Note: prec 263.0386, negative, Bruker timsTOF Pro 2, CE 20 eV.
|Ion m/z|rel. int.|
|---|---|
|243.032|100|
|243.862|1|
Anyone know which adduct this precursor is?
[M-H]-
Empirical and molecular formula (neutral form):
C13H10ClFN2O
Please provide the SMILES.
Clc1ccc(F)c(NC(=O)c2ccc(C)nc2)c1
Common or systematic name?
N-(5-chloro-2-fluorophenyl)-6-methylpyridine-3-carboxamide
